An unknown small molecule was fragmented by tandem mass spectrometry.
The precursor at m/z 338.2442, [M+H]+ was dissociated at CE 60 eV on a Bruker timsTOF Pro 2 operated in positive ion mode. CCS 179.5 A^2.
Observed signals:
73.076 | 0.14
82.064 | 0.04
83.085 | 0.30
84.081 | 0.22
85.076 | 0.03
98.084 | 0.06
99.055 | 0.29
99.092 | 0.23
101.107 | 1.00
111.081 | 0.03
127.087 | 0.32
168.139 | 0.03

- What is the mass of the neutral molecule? 337.2365
- What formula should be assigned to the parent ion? C18H32N3O3+
- Peak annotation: 127.087 C6H11N2O+, 101.107 C5H13N2+, 99.092 C5H11N2+, 99.055 C4H7N2O+, 83.085 C6H11+
- Write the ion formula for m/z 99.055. C4H7N2O+
- What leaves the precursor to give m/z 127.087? C12H21NO2
- What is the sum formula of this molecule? C18H31N3O3
- Anyone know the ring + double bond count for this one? 5
- Identify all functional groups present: amide; urea
- Identify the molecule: 4-(2-cyclopentylacetyl)-N-[(oxolan-2-yl)methyl]-1,4-diazepane-1-carboxamide
- Putative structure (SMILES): O=C(CC1CCCC1)N1CCCN(C(=O)NCC2CCCO2)CC1
